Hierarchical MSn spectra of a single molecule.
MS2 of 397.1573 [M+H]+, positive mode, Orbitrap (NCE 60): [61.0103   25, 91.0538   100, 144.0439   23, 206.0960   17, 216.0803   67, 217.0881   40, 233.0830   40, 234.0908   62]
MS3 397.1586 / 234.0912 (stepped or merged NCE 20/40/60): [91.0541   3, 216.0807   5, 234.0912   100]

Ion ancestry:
C22H25N2O3S+, minus C6H13NO2S gives C16H12NO+
Q: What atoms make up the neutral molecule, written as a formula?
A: C22H24N2O3S
Q: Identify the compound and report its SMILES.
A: COC(=O)C(CCSC)NC(=O)c1cc2ccccc2n1Cc1ccccc1
